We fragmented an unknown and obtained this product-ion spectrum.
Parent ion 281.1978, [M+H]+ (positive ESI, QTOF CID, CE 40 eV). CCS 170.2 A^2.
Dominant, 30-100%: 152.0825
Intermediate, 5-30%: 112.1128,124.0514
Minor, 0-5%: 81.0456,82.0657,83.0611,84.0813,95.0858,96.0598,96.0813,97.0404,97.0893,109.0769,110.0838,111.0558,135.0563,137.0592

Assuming [M+H]+, subtracting the adduct gives 281.1978 - 1.0073 = 280.1905 Da for the neutral.
Entry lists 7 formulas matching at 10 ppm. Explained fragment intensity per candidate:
C11H25FN4O3 -1.9 ppm, 21%
C14H24N4O2 +2.1 ppm, 99%
C12H29N2O3P -3.8 ppm, 31%
C9H25ClN8 +5.2 ppm, 33%
C11H28N4O2S -9.9 ppm, 21%
With C14H24N4O2, the peak at m/z 97.0404 becomes C4H5N2O+; with C9H25ClN8 it stays unassigned.
We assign C14H24N4O2, which fits the MS/MS peaks best (+2.1 ppm; RDBE = 5).
Which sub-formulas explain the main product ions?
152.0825 C7H10N3O+, loss of C7H15NO
137.0592 C8H9O2+, loss of C6H16N4
124.0514 C5H6N3O+, loss of C9H19NO
112.1128 C7H14N+, loss of C7H11N3O2
97.0893 C6H11N+, loss of C8H14N3O2
84.0813 C5H10N+, loss of C9H15N3O2
These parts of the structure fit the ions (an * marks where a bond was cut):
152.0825 *C(=O)Nc1cn(C)nc1CC
124.0514 *C(=O)Nc1cn(C)nc1*
112.1128 *N1CCCC1C(*)(C)C
We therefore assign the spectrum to CCc1nn(C)cc1NC(=O)N1CCCC1C(C)(C)O, a compound of formula C14H24N4O2.
